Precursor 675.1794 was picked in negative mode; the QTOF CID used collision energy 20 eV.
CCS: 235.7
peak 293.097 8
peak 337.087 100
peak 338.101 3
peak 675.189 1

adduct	[2M-H]-
formula	C15H18N2O5S
